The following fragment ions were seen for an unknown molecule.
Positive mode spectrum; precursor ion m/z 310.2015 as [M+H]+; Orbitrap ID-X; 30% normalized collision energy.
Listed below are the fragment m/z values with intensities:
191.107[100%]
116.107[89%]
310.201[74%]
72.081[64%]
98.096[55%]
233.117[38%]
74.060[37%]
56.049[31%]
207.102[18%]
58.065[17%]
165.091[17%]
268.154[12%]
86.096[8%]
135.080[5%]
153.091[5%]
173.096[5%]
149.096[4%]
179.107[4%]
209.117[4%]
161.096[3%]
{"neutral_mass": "309.1940", "precursor_ion": "C17H28NO4+", "fragments": "233.117 C14H17O3+; 207.102 C12H15O3+; 191.107 C12H15O2+; 116.107 C6H14NO+; 98.096 C6H12N+; 74.060 C3H8NO+; 72.081 C4H10N+; 56.049 C3H6N+", "formula": "C17H27NO4", "rdbe": "5", "class": "Benzenoids / Phenol esters", "groups": "ester, alcohol, secondary amine, benzene ring", "smiles": "CC(=O)Oc1c(C)cc(OCC(O)CNC(C)C)c(C)c1C", "name": "Metipranolol"}
